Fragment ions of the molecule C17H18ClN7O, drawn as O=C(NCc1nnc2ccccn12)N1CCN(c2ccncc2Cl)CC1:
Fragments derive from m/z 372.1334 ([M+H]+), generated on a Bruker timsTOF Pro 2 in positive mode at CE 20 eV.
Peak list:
132.055 <6>; 175.062 <100>; 198.080 <52>; 372.134 <52>
CCS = 176.8
